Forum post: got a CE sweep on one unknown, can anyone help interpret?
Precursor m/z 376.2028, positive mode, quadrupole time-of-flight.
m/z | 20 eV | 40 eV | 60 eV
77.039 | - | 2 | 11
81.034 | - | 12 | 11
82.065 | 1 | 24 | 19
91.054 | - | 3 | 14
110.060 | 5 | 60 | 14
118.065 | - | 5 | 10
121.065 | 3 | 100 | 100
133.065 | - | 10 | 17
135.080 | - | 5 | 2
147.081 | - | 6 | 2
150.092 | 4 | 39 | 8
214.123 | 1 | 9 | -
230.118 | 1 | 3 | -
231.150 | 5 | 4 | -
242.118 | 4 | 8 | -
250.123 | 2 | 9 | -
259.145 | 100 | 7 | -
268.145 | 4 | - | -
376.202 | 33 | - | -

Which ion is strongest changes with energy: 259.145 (C15H19N2O2+) at the low end, 121.065 (C8H9O+) at the high end.
Question: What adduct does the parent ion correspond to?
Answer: [M+H]+
Question: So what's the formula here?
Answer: C23H25N3O2
Question: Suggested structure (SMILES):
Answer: COc1ccc(C(CNC(=O)C23CC(CN2)C3)c2c[nH]c3ccccc23)cc1
